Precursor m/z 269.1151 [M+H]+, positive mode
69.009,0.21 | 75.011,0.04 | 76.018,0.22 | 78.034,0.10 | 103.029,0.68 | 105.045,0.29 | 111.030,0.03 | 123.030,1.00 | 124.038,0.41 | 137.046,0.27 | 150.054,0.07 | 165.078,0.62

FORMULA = C13H12N6O
FRAGMENTS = 165.078 C7H9N4O+, 124.038 C4H4N4O+, 123.030 C4H3N4O+, 105.045 C6H5N2+, 103.029 C6H3N2+
RDBE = 11
SMILES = N#Cc1ccc(C(=O)Nc2nnc3n2CCCC3)nc1
INSTRUMENT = Bruker timsTOF Pro 2
COLLISION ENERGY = 60 eV
CCS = 163.1
